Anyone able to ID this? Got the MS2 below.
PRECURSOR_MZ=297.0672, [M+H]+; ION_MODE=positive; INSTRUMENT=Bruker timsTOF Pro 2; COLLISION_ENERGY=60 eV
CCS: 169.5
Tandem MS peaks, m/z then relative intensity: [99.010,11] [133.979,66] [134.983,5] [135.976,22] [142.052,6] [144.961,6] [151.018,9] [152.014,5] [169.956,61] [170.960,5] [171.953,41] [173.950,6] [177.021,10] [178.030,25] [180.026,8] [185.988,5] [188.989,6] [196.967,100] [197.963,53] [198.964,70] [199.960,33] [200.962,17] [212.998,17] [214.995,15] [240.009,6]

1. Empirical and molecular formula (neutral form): C13H14Cl2N4
2. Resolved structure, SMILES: Clc1cc2nc(N3CCN(C)CC3)cnc2cc1Cl
